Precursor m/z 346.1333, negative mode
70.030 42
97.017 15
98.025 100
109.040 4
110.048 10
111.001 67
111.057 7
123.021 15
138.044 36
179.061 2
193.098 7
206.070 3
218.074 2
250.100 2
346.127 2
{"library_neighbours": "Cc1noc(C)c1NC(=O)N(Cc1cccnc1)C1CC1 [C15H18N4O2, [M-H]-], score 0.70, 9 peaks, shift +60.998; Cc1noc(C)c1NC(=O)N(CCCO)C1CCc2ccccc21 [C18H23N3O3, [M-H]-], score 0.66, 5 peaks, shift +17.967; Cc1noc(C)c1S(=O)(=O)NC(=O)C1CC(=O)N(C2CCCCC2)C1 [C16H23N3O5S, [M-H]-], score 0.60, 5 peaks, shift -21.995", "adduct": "[M-H]-", "formula": "C18H22ClN3O2", "smiles": "Cc1noc(C)c1NC(=O)N1CCCCCC1c1ccc(Cl)cc1", "instrument": "Bruker timsTOF Pro 2", "collision_energy": "40 eV", "ccs": "185.7"}
